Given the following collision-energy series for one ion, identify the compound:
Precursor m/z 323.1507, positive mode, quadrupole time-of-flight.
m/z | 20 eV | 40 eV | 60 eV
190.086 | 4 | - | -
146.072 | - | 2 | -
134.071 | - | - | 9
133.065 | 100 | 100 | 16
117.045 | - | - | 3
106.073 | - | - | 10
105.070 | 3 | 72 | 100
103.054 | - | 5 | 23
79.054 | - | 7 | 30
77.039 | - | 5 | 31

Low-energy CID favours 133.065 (C9H9O+), whereas high-energy CID favours 105.070 (C8H9+).
The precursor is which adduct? [M+H]+. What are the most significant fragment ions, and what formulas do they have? 133.065 C9H9O+; 105.070 C8H9+; 103.054 C8H7+; 77.039 C6H5+. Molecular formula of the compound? C18H18N4O2. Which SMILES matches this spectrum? Cc1cccc(C)c1C(=O)NCC(=O)Nc1ccc2c[nH]nc2c1.
